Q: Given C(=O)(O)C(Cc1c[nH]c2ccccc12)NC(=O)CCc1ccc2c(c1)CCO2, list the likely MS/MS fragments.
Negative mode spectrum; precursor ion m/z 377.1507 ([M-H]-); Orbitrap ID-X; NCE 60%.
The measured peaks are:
# Dominant (30-100%)
74.024 [C2H4NO2-], 116.050 [C8H6N-]
# Intermediate (5-30%)
41.998 [CNO-], 58.029 [C2H4NO-], 72.008 [C2H2NO2-], 97.016 [C4H3NO2-], 142.065 [C10H8N-], 147.080 [C10H11O-], 159.091 [C10H11N2-], 173.060 [C11H9O2-], 203.081 [C11H11N2O2-]
# Minor (0-5%)
145.065 [C10H9O-]
